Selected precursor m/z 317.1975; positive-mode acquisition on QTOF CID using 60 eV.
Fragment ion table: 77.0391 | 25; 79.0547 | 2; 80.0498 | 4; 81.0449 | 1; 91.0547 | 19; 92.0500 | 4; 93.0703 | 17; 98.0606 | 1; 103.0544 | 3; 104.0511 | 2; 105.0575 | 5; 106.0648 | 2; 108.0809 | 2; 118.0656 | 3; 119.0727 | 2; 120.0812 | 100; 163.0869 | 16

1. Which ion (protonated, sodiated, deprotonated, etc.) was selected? [M+H]+
2. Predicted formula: C17H24N4O2
3. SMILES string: Cc1cc(C)c(CNC(=O)NCC2CC(=O)N(C3CC3)C2)cn1
4. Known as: 3-[(1-cyclopropyl-5-oxopyrrolidin-3-yl)methyl]-1-[(4,6-dimethylpyridin-3-yl)methyl]urea
